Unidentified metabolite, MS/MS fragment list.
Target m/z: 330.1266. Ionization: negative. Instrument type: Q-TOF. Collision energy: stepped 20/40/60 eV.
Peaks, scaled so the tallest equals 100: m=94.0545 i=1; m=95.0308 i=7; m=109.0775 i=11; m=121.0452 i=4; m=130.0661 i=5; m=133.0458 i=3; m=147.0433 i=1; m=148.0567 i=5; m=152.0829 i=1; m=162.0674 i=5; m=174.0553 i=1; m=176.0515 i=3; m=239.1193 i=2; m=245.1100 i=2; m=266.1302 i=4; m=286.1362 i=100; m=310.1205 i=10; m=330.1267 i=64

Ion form [M-H]-; neutral M computed as 330.1266 + 1.0073 = 331.1339.
10 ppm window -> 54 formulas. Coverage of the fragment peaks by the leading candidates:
C17H18FN3O3 +2.0 ppm, 100%
C11H19FN7O2P +5.1 ppm, 100%
C10H15F2N9O2 +6.6 ppm, 100%
Equally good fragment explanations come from C17H18FN3O3 and C10H15F2N9O2. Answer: C17H18FN3O3, with +2.0 ppm error and RDBE 10.
Fragment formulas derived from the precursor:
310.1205 C17H16N3O3-, loss of hydrogen fluoride (FH)
286.1362 C16H17FN3O-, loss of carbon dioxide (CO2)
266.1302 C16H16N3O-, loss of CHFO2
162.0674 C8H8N3O-, loss of C9H9FO2
148.0567 C9H7FN-, loss of C8H10N2O3
130.0661 C9H8N-, loss of C8H9FN2O3
121.0452 C8H6F-, loss of C9H11N3O3
109.0775 C6H9N2-, loss of C11H8FNO3
95.0308 C6H4F-, loss of C11H13N3O3
Give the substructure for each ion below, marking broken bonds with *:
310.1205 *c1ccc(C(=O)O)c2c1CCN(C(=O)c1c(C)nn(C)c1C)C2
286.1362 *c1ccc(F)c2c1CN(C(=O)c1c(C)nn(C)c1C)CC2
266.1302 *c1ccc(*)c2c1CCN(C(=O)c1c(C)nn(C)c1C)C2
148.0567 *c1ccc(F)c2c1CN(*)CC2
Confirmed: Cc1nn(C)c(C)c1C(=O)N1CCc2c(F)ccc(C(=O)O)c2C1 (C17H18FN3O3).
